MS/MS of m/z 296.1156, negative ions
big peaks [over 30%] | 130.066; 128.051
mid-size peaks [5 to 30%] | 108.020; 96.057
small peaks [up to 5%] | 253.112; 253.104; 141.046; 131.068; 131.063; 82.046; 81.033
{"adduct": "[M-H]-", "candidate_formulas": "C15H15N5O2 (+1.0 ppm), C10H16ClN9 (+3.9 ppm), C12H21F2NO3S (+6.2 ppm); 25 CHNOPSFCl formulas within 10 ppm", "formula": "C15H15N5O2", "groups": "amide, benzene ring, indole, pyrazole", "smiles": "NC(=O)Cn1cc(NC(=O)Cc2c[nH]c3ccccc23)cn1", "name": "N-[1-(carbamoylmethyl)-1H-pyrazol-4-yl]-2-(1H-indol-3-yl)acetamide", "instrument": "Bruker timsTOF Pro 2", "collision_energy": "40 eV", "ccs": "170.6"}
